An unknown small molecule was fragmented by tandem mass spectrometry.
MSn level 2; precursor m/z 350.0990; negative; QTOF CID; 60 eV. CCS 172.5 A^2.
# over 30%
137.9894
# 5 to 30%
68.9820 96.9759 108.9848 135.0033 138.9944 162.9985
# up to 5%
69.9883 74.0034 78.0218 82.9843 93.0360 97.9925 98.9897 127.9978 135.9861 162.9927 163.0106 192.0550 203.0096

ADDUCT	[M+HCOO]-
FORMULA	C12H17F2N3O2S
SMILES	O=C(Cc1csc(NCC(F)F)n1)N1CCCC(O)C1
